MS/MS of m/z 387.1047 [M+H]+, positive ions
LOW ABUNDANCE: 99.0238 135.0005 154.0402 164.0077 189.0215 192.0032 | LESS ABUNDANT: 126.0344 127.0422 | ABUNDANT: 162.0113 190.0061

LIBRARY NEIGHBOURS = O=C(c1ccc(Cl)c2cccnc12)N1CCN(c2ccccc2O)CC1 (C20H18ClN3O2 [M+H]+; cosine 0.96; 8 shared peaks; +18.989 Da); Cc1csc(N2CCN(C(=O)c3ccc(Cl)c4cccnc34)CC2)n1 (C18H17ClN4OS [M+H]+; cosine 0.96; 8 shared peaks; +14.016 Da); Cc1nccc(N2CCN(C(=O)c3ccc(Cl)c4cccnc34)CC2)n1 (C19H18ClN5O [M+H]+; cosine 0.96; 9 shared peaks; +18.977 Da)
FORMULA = C19H19ClN4OS
PRECURSOR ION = C19H20ClN4OS+
FRAGMENTS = 190.0061 C10H5ClNO+; 127.0422 C9H5N+; 126.0344 C9H4N+
SMILES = Cc1nc(N2CCN(C(=O)c3ccc(Cl)c4cccnc34)CC2)sc1C
NAME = 5-chloro-8-[4-(4,5-dimethyl-1,3-thiazol-2-yl)piperazine-1-carbonyl]quinoline
INSTRUMENT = Bruker timsTOF Pro 2
COLLISION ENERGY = 60 eV
CCS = 182.7
